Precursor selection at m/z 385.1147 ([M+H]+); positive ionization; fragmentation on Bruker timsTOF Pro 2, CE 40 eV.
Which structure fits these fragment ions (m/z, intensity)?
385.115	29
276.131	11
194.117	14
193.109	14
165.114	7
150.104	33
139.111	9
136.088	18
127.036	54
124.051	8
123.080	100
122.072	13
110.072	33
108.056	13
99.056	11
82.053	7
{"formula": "C16H18F2N4O3S", "smiles": "Cn1nccc1N1CCCC(NS(=O)(=O)Cc2c(F)cccc2F)C1=O", "name": "1-(2,6-difluorophenyl)-N-[1-(1-methyl-1H-pyrazol-5-yl)-2-oxopiperidin-3-yl]methanesulfonamide"}
